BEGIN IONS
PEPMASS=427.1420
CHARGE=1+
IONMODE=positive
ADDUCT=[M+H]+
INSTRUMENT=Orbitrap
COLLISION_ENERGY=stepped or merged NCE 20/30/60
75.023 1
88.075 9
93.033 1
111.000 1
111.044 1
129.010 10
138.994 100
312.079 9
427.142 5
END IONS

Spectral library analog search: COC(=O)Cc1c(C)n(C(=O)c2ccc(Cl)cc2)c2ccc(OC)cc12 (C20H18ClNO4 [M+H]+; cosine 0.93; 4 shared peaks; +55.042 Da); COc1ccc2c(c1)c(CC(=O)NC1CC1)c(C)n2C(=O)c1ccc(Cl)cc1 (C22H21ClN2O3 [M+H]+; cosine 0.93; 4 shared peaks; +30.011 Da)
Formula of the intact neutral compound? C23H23ClN2O4
Ion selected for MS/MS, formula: C23H24ClN2O4+
Determine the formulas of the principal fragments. 312.079 C18H15ClNO2+, 138.994 C7H4ClO+, 88.075 C4H10NO+
Class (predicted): Organoheterocyclic compounds > Indoles and derivatives > Benzoylindoles
SMILES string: c12ccc(OC)cc1c(CC(=O)N1CCOCC1)c(C)n2C(=O)c1ccc(Cl)cc1
